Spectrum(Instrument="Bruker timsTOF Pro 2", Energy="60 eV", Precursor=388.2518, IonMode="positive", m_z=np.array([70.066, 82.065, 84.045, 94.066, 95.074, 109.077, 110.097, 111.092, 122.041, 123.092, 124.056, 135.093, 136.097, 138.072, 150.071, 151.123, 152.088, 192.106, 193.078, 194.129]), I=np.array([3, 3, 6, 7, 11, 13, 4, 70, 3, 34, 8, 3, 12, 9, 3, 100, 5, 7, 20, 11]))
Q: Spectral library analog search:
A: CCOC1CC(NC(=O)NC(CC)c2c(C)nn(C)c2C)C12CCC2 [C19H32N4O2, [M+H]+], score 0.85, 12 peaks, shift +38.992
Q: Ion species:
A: [M+H]+
Q: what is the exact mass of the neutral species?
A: 387.2434
Q: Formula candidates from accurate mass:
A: C21H30FN5O (+2.8 ppm), C21H33N5S (-3.0 ppm), C15H32F3N5O3 (-3.1 ppm), C17H33N5O5 (-9.4 ppm); 32 CHNOPSFCl formulas within 10 ppm
Q: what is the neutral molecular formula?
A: C21H30FN5O
Q: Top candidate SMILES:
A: N(C(=O)N1CCCN(c2ccccc2F)CC1)C(CC)c1c(C)nn(C)c1C
